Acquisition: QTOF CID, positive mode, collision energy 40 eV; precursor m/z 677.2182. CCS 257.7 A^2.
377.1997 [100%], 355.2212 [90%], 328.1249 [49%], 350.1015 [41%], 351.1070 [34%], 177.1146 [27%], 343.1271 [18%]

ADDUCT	[2M+Na]+
FORMULA	C15H21NO5S
SMILES	COC(=O)c1coc(S(=O)(=O)N2CCCC3(CCCC3)C2)c1
